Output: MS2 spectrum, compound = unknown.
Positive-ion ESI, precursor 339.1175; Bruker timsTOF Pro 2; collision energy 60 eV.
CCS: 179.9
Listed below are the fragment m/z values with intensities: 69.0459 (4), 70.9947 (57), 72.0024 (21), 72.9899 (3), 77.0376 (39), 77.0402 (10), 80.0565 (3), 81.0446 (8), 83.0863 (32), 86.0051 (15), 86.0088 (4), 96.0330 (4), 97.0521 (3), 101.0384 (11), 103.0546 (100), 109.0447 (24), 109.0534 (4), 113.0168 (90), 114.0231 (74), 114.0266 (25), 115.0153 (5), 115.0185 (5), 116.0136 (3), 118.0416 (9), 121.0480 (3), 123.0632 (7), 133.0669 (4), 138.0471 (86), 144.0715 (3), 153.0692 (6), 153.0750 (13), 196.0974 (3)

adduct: [M+H]+
formula: C16H19FN2O3S
smiles: c1cc(F)cc(C(C)NC(=O)CCn2c(C)csc2=O)c1OC
name: N-[1-(5-fluoro-2-methoxyphenyl)ethyl]-3-(4-methyl-2-oxo-2,3-dihydro-1,3-thiazol-3-yl)propanamide
